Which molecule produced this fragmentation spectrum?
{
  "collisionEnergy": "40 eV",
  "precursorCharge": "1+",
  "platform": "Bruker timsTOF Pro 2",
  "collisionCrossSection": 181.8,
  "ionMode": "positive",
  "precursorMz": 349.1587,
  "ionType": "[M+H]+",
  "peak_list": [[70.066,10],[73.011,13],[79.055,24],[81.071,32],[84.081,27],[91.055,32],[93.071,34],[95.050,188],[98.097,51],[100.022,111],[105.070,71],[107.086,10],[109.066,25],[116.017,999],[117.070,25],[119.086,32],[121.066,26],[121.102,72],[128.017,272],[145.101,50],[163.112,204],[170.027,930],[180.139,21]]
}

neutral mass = 348.1508
precursor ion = C18H25N2O3S+
fragments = 170.027 C7H8NO2S+; 163.112 C11H15O+; 128.017 C5H6NOS+; 121.102 C9H13+; 116.017 C4H6NOS+; 105.070 C8H9+; 100.022 C4H6NS+; 95.050 C6H7O+
formula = C18H24N2O3S
rdbe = 8
groups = amide, furan, thiazole
smiles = Cc1ccc(C2CCCCCN2C(=O)CCn2c(C)csc2=O)o1
